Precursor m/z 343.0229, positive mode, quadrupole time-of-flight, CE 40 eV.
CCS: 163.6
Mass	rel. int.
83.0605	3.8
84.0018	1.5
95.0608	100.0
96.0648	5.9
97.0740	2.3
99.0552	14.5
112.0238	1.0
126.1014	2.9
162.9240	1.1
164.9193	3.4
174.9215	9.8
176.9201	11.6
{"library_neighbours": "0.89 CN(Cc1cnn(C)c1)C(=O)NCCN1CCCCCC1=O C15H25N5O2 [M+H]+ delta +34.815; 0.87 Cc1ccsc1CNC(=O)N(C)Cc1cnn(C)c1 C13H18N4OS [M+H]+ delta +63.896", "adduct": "[M+H]+", "formula": "C12H15BrN4OS", "groups": "urea, thiophene, pyrazole, aryl bromide", "smiles": "n1cc(CN(C)C(=O)NCc2cc(Br)cs2)cn1C"}
